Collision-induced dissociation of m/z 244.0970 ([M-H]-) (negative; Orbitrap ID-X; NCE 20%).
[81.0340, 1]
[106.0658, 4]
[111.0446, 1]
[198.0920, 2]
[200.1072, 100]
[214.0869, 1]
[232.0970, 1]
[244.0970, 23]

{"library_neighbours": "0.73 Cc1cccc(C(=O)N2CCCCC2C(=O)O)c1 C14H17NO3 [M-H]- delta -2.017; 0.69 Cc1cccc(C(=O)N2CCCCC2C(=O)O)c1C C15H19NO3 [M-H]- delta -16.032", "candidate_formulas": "C9H16ClN5O (-0.3 ppm), C9H15F4NO2 (+1.6 ppm), C7H12FN7O2 (+2.6 ppm), C14H15NO3 (-3.7 ppm), C6H17ClFN5O2 (-4.9 ppm); 7 CHNOPSFCl formulas within 5 ppm", "formula": "C14H15NO3", "precursor_ion": "C14H14NO3-", "fragments": "200.1072 C13H14NO-; 106.0658 C7H8N-", "smiles": "Cc1ccc(NC(=O)C2CC=CC2)cc1C(=O)O"}
